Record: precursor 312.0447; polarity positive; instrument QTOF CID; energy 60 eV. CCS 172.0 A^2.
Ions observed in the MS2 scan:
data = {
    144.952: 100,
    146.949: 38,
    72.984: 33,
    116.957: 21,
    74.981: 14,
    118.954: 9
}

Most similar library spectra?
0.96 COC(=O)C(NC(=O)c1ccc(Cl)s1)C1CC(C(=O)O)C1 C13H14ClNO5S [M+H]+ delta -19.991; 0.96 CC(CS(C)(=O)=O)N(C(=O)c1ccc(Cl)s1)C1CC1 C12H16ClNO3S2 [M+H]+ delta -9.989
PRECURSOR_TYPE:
[M+H]+
Possible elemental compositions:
C14H14ClNO3S (-2.8 ppm), C12H8ClF2N5O (-3.6 ppm), C15H9F4NS (-5.7 ppm), C10H7F2N7OS (-8.6 ppm); 70 CHNOPSFCl formulas within 10 ppm
Which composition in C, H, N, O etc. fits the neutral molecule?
C14H14ClNO3S
Key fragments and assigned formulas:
144.952 C5H2ClOS+, 116.957 C4H2ClS+
Anyone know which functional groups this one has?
amide; methoxy; benzene ring; thiophene; aryl chloride
Please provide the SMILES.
COc1ccc(OCCNC(=O)c2ccc(Cl)s2)cc1
Known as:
5-chloro-N-[2-(4-methoxyphenoxy)ethyl]thiophene-2-carboxamide
